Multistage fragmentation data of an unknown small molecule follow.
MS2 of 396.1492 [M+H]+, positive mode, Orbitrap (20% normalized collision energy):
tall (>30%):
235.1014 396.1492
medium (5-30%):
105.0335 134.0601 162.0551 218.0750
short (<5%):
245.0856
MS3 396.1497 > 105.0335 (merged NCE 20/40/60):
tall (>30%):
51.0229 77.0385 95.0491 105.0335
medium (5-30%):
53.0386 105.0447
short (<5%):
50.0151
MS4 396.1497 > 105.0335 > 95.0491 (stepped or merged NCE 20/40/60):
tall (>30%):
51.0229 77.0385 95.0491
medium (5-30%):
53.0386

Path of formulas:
C20H22N5O2S+ -(C13H17N5OS)-> C7H5O+
- What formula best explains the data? C20H21N5O2S
- In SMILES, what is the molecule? O=C(CNC(=O)c1ccccc1)NC1CCN(c2nc3cccnc3s2)CC1
